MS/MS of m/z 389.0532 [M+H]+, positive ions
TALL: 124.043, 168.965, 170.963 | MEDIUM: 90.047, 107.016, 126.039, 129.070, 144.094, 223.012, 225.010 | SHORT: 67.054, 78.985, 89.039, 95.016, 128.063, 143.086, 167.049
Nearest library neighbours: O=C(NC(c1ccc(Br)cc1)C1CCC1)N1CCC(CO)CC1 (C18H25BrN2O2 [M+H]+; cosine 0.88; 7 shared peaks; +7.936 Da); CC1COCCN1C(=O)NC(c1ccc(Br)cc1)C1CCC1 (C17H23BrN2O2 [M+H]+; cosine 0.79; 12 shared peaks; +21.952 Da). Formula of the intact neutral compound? C15H21BrN2O3S. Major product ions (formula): 223.012 C11H12Br+; 168.965 C7H6Br+; 124.043 C3H10NO2S+. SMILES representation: CS(=O)(=O)CCNC(=O)NC(c1ccc(Br)cc1)C1CCC1. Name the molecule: 1-[(4-bromophenyl)(cyclobutyl)methyl]-3-(2-methanesulfonylethyl)urea. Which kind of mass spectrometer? Bruker timsTOF Pro 2. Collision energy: stepped 20/40/60 eV. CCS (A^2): 181.0.
